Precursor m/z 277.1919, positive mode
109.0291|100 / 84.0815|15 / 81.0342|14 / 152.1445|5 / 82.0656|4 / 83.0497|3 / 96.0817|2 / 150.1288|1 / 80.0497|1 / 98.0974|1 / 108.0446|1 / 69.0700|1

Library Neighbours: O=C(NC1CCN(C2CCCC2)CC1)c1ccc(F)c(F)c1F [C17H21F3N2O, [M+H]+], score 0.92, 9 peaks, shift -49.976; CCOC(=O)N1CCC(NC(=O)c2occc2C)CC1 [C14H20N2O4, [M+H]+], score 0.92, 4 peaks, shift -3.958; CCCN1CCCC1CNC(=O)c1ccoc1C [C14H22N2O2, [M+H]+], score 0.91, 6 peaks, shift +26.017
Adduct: [M+H]+
Candidate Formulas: C13H25FN2O3 (-1.1 ppm), C16H24N2O2 (+3.1 ppm), C11H25ClN6 (+6.2 ppm), C9H21FN8O (+8.6 ppm), C13H28N2O2S (-9.1 ppm); 8 CHNOPSFCl formulas within 10 ppm
Formula: C16H24N2O2
Rdbe: 6
Smiles: Cc1cc(C(=O)NC2CCN(C3CCCC3)CC2)co1
Instrument: Bruker timsTOF Pro 2
Collision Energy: 60 eV
